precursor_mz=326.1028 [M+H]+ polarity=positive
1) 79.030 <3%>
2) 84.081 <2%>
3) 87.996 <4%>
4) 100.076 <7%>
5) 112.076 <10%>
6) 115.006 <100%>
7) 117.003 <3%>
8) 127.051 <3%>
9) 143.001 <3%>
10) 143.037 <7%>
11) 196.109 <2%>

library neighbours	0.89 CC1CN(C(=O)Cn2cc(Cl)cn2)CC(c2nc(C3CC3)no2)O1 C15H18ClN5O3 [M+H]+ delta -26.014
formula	C13H16ClN5O3
diagnostic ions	100.076 = methylene-morpholinium
groups	amide; morpholine; pyrazole; aryl chloride
smiles	C(C(=O)N1CC(C)OC(c2nc(C)no2)C1)n1cc(Cl)cn1
instrument	Bruker timsTOF Pro 2
collision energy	40 eV
